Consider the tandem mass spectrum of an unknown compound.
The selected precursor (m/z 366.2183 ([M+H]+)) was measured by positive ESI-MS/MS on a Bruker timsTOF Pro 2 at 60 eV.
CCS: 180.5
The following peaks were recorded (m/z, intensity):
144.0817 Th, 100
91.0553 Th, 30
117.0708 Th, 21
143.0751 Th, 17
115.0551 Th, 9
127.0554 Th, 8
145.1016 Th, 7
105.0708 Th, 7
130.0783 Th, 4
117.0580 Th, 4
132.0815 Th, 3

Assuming [M+H]+, subtracting the adduct gives 366.2183 - 1.0073 = 365.2110 Da for the neutral.
Entry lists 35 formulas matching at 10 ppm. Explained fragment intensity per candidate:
C15H27N9S 0.0 ppm, 100%
C22H27N3O2 +1.9 ppm, 100%
C17H28ClN7 +4.2 ppm, 100%
C27H27N -9.1 ppm, 100%
C18H23N9 +9.3 ppm, 100%
Same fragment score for C22H27N3O2 and C27H27N; reported formula C22H27N3O2 (error +1.9 ppm, RDBE 11).
Assign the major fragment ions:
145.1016 C11H13+, loss of C11H15N3O2
144.0817 C10H10N+, loss of C12H18N2O2
143.0751 C10H9N+, loss of C12H19N2O2
127.0554 C10H7+, loss of C12H21N3O2
117.0708 C9H9+, loss of C13H19N3O2
115.0551 C9H7+, loss of C13H21N3O2
91.0553 C7H7+, loss of C15H21N3O2; benzyl/tropylium
These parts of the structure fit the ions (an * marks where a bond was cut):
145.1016 *CC(C)(C*)Cc1ccccc1
144.0817 *CCc1c[nH]c2ccccc12
143.0751 *CCc1c[nH]c2ccccc12
117.0708 *C(*)(C)Cc1ccccc1
Confirmed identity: 1-(2-benzyl-3-hydroxy-2-methylpropyl)-3-[2-(1H-indol-3-yl)ethyl]urea, C22H27N3O2, CC(CO)(CNC(=O)NCCc1c[nH]c2ccccc12)Cc1ccccc1
